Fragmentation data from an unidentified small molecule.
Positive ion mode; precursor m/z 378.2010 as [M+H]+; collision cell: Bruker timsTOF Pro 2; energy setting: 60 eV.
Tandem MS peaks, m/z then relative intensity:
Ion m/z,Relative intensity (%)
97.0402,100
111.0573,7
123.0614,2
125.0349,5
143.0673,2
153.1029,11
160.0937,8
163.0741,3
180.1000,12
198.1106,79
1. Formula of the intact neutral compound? C17H26F3N3O3
2. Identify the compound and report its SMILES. CC(C)Cn1[nH]c(CC(=O)N2CCC(C(C)(O)C(F)(F)F)CC2)cc1=O
